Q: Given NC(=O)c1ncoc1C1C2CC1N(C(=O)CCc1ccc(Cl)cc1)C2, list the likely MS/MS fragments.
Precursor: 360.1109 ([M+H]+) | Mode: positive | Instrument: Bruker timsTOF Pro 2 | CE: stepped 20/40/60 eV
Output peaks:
strong (>30%): 194.093 [C9H12N3O2+]
medium (5-30%): 92.050 [C6H6N+] 110.025 [C5H4NO2+] 125.016 [C7H6Cl+] 134.025 [C7H4NO2+] 137.072 [C7H9N2O+] 139.032 [C8H8Cl+] 149.072 151.051 177.067 [C9H9N2O2+] 360.111 [C18H19ClN3O3+]
weak (<5%): 68.051 [C4H6N+] 103.055 [C8H7+] 104.052 106.030 [C6H4NO+] 127.051 [C5H7N2O2+] 132.045 [C8H6NO+] 159.056 [C9H7N2O+] 176.083
Collision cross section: 170.3
